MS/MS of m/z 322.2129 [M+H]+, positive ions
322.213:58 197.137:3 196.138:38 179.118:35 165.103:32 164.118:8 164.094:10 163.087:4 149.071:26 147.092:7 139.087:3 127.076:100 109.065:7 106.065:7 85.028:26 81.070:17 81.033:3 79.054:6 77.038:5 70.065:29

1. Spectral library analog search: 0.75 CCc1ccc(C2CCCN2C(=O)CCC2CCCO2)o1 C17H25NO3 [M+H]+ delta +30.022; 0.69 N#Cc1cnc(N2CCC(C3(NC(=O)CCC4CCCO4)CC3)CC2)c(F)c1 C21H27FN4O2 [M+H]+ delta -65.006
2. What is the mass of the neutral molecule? 321.2052
3. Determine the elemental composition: C17H27N3O3
4. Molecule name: 1-[2-(5-methoxy-1,3-dimethyl-1H-pyrazol-4-yl)pyrrolidin-1-yl]-3-(oxolan-2-yl)propan-1-one
5. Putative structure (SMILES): COc1c(C2CCCN2C(=O)CCC2CCCO2)c(C)nn1C
6. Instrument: Bruker timsTOF Pro 2
7. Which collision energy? stepped 20/40/60 eV
8. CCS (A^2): 174.2
